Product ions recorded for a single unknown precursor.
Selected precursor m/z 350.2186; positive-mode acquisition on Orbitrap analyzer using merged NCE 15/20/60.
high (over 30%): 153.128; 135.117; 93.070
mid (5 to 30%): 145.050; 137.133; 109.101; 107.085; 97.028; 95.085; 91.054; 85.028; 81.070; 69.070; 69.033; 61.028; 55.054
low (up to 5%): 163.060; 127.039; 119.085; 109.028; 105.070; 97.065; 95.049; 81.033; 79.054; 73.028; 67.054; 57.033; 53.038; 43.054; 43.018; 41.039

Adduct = [M+NH4]+
Formula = C16H28O7
Np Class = Terpenoids > Monoterpenoids > Acyclic monoterpenoids
Smiles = OC1C(O)C(CO)OC(OCC=C(C)C(O)CC=C(C)C)C1O
Name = Rosiridin
